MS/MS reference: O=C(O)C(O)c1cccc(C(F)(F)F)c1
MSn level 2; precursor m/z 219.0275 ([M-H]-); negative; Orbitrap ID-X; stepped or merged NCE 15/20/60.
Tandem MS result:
big peaks (> 30 %) at m/z 155.0310 [C8H5F2O-]; 175.0369 [C8H6F3O-].
mid-size peaks (5–30 %) at m/z 87.0235 [C7H3-]; 107.0298 [C7H4F-]; 219.0268 [C9H6F3O3-].
small peaks (≤ 5 %) at m/z 105.0341 [C7H5O-]; 115.0185 [C8H3O-]; 119.0137; 145.0267 [C7H4F3-]; 189.0164.
